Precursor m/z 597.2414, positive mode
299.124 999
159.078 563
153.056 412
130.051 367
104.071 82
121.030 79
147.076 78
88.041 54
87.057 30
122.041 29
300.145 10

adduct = [2M+H]+
formula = C13H18N2O6
smiles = COC(=O)c1cc(CNC(=O)N(C)CCC(=O)O)oc1C
instrument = Bruker timsTOF Pro 2
collision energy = 20/40/60 eV combined
ccs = 217.6
